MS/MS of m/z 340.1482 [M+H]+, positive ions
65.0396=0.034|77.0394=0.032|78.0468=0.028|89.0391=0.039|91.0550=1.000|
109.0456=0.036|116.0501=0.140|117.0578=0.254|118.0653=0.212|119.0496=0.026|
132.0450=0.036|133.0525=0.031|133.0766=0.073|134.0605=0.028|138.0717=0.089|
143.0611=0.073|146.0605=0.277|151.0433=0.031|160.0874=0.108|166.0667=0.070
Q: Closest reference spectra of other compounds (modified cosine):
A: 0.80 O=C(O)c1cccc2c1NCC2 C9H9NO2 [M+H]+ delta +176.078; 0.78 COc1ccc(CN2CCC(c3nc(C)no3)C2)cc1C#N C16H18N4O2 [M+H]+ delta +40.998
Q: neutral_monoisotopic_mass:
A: 339.1394
Q: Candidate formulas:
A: C11H23ClFN7S (+0.3 ppm), C17H23FNO3P (+2.8 ppm), C16H19F2N3O3 (+4.4 ppm), C13H26ClN3O3S (+7.6 ppm), C16H22ClF4N (+9.5 ppm); 49 CHNOPSFCl formulas within 10 ppm
Q: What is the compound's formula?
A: C16H19F2N3O3
Q: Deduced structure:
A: Cc1cccc(OC(F)F)c1NCc1noc(C2CCOCC2)n1
Q: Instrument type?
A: Bruker timsTOF Pro 2
Q: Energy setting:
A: 60 eV
Q: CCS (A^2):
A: 181.5
